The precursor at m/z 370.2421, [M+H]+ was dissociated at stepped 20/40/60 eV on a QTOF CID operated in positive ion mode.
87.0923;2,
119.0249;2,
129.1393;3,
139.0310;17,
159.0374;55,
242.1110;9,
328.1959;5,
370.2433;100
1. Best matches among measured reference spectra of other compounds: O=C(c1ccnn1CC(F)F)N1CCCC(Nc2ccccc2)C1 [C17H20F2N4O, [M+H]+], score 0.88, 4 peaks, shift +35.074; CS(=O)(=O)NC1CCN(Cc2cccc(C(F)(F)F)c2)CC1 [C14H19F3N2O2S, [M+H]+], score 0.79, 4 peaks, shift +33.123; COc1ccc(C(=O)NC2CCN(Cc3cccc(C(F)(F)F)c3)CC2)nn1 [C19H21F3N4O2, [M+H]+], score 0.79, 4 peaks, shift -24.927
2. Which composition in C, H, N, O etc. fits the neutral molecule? C18H29F2N5O
3. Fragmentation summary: 328.1959 C15H24F2N5O+, 242.1110 C11H14F2N3O+, 159.0374 C6H5F2N2O+, 139.0310 C6H4FN2O+
4. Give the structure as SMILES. CC(C)N1CCN(C2CCN(C(=O)c3ccnn3CC(F)F)CC2)CC1
